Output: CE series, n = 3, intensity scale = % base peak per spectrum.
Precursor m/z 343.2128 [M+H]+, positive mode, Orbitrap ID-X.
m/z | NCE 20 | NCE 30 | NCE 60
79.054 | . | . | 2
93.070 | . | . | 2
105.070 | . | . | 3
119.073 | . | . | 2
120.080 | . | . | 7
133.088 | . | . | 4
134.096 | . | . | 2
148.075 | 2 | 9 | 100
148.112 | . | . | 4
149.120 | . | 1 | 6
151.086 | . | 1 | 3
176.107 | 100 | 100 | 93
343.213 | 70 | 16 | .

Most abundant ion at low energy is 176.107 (C11H14NO+); at high energy it is 148.075 (C9H10NO+).
Annotate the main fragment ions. 176.107 C11H14NO+; 148.075 C9H10NO+
Composition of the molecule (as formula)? C19H26N4O2
Identity: 3-{1-[4-(DIETHYLAMINO)BENZOYL]PIPERIDIN-4-YL}-1,2-OXAZOL-5-AMINE
Structure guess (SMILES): CCN(CC)c1ccc(C(=O)N2CCC(c3cc(N)on3)CC2)cc1
